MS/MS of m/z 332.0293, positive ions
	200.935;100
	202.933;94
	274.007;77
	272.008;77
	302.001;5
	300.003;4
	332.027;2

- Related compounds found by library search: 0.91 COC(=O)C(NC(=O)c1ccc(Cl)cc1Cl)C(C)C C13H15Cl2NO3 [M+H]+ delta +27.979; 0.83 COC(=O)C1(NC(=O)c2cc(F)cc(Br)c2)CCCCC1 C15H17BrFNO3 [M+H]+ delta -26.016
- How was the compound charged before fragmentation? [M+H]+
- Determine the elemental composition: C13H15BrFNO3
- Top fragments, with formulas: 300.003 C12H12BrFNO2+; 272.008 C11H12BrFNO+; 200.935 C7H3BrFO+
- Candidate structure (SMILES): C(C)CC(NC(=O)c1cc(F)ccc1Br)C(=O)OC
- MS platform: Bruker timsTOF Pro 2
- Energy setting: 20 eV
- Collision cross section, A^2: 160.1
